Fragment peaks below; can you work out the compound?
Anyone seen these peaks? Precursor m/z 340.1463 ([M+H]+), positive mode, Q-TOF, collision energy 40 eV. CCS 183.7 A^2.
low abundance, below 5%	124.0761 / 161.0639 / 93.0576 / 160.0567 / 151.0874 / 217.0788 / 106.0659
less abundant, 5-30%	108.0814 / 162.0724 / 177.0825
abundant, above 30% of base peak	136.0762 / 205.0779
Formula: C19H18FN3O2
Smiles: Cc1cc(C(=O)NCc2c(C)cc(C)[nH]c2=O)c2ccc(F)cc2n1
